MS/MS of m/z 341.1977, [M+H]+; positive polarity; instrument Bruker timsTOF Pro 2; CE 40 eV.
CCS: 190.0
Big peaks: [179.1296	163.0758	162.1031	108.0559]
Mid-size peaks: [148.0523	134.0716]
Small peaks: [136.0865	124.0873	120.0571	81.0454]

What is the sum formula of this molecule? C19H24N4O2. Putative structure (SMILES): CC(C)c1ccc(C(=O)NC2CCN(c3cccnn3)CC2)c(O)c1.
